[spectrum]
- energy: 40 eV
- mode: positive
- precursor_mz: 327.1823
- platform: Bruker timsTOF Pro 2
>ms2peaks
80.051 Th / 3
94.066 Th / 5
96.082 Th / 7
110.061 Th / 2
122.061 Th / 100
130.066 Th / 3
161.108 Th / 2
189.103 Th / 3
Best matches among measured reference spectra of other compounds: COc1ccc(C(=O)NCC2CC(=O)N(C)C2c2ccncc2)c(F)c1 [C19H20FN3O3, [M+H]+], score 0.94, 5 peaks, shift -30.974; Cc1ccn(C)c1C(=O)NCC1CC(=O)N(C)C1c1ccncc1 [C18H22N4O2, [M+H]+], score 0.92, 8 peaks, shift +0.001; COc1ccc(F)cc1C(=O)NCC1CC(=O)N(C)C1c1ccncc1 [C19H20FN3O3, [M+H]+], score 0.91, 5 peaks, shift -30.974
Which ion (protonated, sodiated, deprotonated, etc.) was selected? [M+H]+
Which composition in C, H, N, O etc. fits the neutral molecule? C18H22N4O2
Putative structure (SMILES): Cc1ccc(C(=O)NCC2CC(=O)N(C)C2c2ccncc2)n1C
